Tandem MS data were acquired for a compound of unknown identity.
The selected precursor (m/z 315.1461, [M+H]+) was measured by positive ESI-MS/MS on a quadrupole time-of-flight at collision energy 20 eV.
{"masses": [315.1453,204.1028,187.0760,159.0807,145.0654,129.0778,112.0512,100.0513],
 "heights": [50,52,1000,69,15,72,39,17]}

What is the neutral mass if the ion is [M+H]+? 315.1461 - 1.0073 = 314.1388 Da.
Only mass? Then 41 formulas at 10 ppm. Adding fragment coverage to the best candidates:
C13H19FN4O4 -0.7 ppm, 100%
C9H18N10OS +0.8 ppm, 100%
C16H18N4O3 +3.0 ppm, 100%
Tied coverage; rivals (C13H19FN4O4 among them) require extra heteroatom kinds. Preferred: C16H18N4O3, +3.0 ppm, RDBE 10.
Fragment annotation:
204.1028 C12H14NO2+, loss of C4H5N3O
187.0760 C12H11O2+, loss of C4H8N4O
159.0807 C11H11O+, loss of C5H8N4O2
129.0778 C4H9N4O+, loss of C12H10O2
112.0512 C4H6N3O+, loss of C12H13NO2
Fragment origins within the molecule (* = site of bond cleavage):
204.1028 *NC(=O)C1CC12CCOc1ccccc12
187.0760 *C(=O)C1CC12CCOc1ccccc12
159.0807 *C1CC12CCOc1ccccc12
129.0778 *NCCc1nc(N)no1
ID: Nc1noc(CCNC(=O)C2CC23CCOc2ccccc23)n1  FORMULA: C16H18N4O3
Positional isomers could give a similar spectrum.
